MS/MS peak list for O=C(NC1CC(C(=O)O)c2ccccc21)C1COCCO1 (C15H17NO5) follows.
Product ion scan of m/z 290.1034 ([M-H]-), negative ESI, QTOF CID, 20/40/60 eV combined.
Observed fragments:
# 30-100%
246.114 [C14H16NO3-]
# 5-30%
115.055 [C9H7-] 130.052 [C5H8NO3-] 202.088 [C12H12NO2-]
# 0-5%
184.077 [C12H10NO-] 290.104 [C15H16NO5-]
